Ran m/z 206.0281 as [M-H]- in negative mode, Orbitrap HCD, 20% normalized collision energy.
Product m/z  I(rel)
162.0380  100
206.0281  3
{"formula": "C10H9NO2S", "fragments": "162.0380 C9H8NS-", "neutral_losses": "CO2 (carbon dioxide) to 162.0380", "groups": "carboxylic acid, pyridine, thiophene", "smiles": "Cc1cc(C)c2cc(C(=O)O)sc2n1", "name": "4,6-dimethylthieno[2,3-b]pyridine-2-carboxylic acid"}
